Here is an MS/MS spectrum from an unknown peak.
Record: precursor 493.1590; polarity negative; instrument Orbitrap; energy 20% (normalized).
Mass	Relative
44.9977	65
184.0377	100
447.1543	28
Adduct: [M+HCOO]-
Formula: C23H23F3N2O4
Smiles: COc1cc(C=CC(=O)NCCn2c(C(F)(F)F)cc3ccccc32)cc(OC)c1OC
Name: TG6-10-1
